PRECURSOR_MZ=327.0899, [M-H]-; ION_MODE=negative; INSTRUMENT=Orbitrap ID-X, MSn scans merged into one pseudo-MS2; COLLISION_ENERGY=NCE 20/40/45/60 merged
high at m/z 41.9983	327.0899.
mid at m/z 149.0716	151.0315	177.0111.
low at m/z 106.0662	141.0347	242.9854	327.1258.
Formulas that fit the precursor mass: C17H17N2O3P (-1.5 ppm), C10H18ClF5N2O2 (-1.6 ppm), C18H17ClN2O2 (-2.1 ppm); 35 CHNOPSFCl formulas within 5 ppm. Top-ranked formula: C18H17ClN2O2. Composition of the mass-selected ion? C18H16ClN2O2-. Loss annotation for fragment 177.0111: C8H10N2O. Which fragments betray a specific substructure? 41.9983 = cyanate. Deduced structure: c1cc(NC(=O)C2CC2c2ccc(Cl)cc2)cc(C(N)=O)c1C.
